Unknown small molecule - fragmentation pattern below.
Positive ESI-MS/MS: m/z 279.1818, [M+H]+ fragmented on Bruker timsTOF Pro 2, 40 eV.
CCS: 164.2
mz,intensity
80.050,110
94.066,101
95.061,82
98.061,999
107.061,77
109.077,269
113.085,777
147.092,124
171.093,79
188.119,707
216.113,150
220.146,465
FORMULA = C14H22N4O2
SMILES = CNC(=O)C1(COC)CCCN1Cc1ncc(C)cn1
